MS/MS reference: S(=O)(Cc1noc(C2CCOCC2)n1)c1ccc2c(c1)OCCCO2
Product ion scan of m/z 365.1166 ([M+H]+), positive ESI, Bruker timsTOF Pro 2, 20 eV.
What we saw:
85.066 (4) (C5H9O+)
113.060 (2)
150.068 (69) (C9H10O2+)
168.090 (32) (C8H12N2O2+)
181.033 (26) (C9H9O2S+)
191.082 (3)
197.027 (36) (C9H9O3S+)
198.035 (37)
220.043 (4)
235.055 (5) (C11H11N2O2S+)
236.039 (4)
253.065 (9) (C11H13N2O3S+)
347.107 (4) (C17H19N2O4S+)
365.117 (100) (C17H21N2O5S+)
Collision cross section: 182.9
